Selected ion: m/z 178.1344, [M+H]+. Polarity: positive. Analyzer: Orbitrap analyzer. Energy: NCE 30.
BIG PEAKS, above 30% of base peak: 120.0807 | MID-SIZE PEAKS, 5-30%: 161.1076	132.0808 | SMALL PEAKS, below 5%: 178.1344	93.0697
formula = C10H15N3
smiles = CC(N)=NCc1cccc(CN)c1
